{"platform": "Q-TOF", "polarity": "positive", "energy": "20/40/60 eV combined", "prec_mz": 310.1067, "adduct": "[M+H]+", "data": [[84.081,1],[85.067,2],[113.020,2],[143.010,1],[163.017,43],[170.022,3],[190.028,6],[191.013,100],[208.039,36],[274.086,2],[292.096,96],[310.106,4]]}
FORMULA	C13H15F4NO3
SMILES	C(CC)(CO)(CO)NC(=O)c1cc(C(F)(F)F)ccc1F
